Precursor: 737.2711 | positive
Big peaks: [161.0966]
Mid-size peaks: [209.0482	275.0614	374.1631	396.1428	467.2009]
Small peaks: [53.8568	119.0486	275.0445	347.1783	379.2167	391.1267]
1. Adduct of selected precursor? [2M+H]+
2. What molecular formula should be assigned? C19H20N4O2S
3. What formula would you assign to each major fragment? 209.0482 C8H9N4OS+, 161.0966 C11H13O+
4. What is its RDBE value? 12
5. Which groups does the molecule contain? amide, benzene ring, pyrazole, thiazole
6. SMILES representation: c1ccc2c(c1)OC(C)(C)CC2NC(=O)c1csc(-c2cnn(C)c2)n1
7. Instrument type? Bruker timsTOF Pro 2
8. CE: 40 eV
9. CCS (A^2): 262.7
